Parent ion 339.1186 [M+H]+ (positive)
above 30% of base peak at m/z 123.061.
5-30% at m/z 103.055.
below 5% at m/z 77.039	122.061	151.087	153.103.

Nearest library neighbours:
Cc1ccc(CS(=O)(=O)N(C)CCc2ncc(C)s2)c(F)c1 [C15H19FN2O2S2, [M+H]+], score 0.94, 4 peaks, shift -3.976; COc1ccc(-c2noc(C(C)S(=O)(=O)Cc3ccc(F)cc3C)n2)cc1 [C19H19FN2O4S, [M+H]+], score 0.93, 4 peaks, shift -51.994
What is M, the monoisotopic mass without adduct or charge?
338.1100
What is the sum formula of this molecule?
C16H19FN2O3S
Formula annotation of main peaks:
123.061 C8H8F+, 122.061 C7H8NO+
Lost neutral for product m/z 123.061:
C8H12N2O3S
Functional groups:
methoxy, sulfonamide, benzene ring, pyridine, aryl fluoride
Deduced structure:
COc1cccc(CN(C)S(=O)(=O)Cc2ccc(C)cc2F)n1
Compound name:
1-(2-fluoro-4-methylphenyl)-N-[(6-methoxypyridin-2-yl)methyl]-N-methylmethanesulfonamide
Instrument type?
Bruker timsTOF Pro 2
Energy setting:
40 eV
Collision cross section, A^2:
173.6
